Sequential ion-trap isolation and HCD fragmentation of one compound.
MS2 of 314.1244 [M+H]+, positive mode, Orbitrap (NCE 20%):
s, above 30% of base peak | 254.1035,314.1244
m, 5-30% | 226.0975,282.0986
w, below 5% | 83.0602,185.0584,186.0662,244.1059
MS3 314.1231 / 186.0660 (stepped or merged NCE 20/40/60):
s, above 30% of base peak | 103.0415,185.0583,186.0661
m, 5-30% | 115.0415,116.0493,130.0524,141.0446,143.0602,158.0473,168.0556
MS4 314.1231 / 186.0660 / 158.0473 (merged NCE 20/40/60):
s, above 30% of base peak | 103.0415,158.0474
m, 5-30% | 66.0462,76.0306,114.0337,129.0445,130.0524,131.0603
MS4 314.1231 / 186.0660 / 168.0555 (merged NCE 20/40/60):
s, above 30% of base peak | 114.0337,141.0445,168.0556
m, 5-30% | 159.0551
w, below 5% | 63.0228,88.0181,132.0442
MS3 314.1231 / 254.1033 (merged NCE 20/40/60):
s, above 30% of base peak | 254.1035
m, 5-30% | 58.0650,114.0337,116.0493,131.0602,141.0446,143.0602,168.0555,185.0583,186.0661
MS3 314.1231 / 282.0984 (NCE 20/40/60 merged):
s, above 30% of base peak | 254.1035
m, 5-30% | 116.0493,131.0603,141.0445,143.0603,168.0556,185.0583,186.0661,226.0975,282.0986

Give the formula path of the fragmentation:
C15H16N5O3+, minus C2H4O2 gives C13H12N5O+
C15H16N5O3+, minus CH4O gives C14H12N5O2+
Which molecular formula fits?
C15H15N5O3
Structure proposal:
CCC(C(=O)OC)n1cnc2c(nnn2-c2ccccc2)c1=O
